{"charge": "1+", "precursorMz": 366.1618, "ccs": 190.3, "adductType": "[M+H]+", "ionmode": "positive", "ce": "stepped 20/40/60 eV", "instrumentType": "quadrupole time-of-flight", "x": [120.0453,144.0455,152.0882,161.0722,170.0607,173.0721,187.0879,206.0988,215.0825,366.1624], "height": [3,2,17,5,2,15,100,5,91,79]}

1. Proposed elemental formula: C21H20FN3O2
2. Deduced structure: O=C(CCCc1nc2ccccc2c(=O)[nH]1)N1CCc2c(F)cccc2C1
3. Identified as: 2-[4-(5-fluoro-1,2,3,4-tetrahydroisoquinolin-2-yl)-4-oxobutyl]-3,4-dihydroquinazolin-4-one
